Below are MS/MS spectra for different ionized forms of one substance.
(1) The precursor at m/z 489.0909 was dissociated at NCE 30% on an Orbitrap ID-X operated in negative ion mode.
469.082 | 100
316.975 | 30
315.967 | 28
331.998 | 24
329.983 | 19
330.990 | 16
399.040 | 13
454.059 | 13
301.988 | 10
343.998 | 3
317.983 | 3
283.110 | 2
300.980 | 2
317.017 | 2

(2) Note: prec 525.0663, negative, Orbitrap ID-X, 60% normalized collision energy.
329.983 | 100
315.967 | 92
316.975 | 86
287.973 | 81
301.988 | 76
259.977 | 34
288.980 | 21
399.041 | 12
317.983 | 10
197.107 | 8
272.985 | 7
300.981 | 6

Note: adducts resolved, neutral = 490.0982 from 489.0909 as [M-H]-; 490.0969 from 525.0663 as [M+Cl]-.
State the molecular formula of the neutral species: C23H21Cl2FN4O3. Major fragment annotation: from the [M+Cl]- precursor, 399.041 C19H13Cl2N4O2-; 329.983 C15H6Cl2N3O2-; 315.967 C14H4Cl2N3O2-. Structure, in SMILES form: Clc1c(Cl)ccc(Nc2ncnc3cc(OC)c(OC4CCN(C(=O)C=C)CC4)cc23)c1F. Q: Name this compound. Poziotinib.
